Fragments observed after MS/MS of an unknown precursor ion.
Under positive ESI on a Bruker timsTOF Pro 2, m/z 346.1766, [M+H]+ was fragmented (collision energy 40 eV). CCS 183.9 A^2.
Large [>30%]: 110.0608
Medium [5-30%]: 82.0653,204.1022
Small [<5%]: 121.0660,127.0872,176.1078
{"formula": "C18H23N3O4", "smiles": "CC1(C(=O)NC2CC(=O)N(CCOc3ccccc3)C2)CCNC1=O"}
